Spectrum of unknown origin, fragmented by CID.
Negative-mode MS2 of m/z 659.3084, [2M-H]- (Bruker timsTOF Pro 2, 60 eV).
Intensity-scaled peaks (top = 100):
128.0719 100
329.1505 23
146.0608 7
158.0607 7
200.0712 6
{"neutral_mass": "330.1580", "fragments": "329.1505 C18H21N2O4-, 146.0608 C9H8NO-, 128.0719 C6H10NO2-", "formula": "C18H22N2O4", "rdbe": "9", "groups": "carboxylic acid; amide; lactam; benzene ring; piperidine", "smiles": "C1c2ccccc2NC(=O)C1CCC(=O)N1CCCCC1C(=O)O"}
